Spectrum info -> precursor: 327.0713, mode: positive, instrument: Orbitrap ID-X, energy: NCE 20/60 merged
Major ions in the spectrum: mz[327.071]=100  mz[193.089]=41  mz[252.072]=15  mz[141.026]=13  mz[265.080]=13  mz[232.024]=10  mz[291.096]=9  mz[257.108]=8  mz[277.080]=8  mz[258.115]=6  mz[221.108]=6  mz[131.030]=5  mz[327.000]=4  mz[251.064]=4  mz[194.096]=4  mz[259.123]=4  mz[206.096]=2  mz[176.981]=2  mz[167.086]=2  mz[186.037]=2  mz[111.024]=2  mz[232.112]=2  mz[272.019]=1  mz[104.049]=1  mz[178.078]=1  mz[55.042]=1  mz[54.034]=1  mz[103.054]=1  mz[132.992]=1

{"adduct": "[M+H]+", "formula": "C18H15ClN2S", "smiles": "ClC1CSc2nc(-c3ccccc3)c(-c3ccccc3)n2C1", "name": "6-Chloro-2,3-diphenyl-6,7-dihydro-5H-imidazo[2,1-b][1,3]thiazine"}
